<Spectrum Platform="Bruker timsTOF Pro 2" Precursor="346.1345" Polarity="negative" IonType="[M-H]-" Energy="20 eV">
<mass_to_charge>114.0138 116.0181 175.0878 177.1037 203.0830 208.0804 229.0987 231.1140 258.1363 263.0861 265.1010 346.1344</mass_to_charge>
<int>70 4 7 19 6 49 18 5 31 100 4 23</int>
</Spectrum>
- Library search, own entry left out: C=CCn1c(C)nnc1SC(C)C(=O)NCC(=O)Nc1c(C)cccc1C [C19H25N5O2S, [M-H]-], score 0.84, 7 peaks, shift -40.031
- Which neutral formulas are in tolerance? C8H23ClFN9OS (-0.3 ppm), C16H21N5O2S (+0.5 ppm), C23H22ClN (-6.6 ppm), C15H26Cl2F3N (+6.7 ppm), C9H21F3N7O2P (-8.3 ppm); 63 CHNOPSFCl formulas within 10 ppm
- Identify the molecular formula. C16H21N5O2S
- Calculated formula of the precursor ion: C16H20N5O2S-
- Functional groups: amide; thioether; benzene ring
- Report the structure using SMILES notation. Cc1cccc(C)c1NC(=O)CNC(=O)C(C)Sc1nncn1C
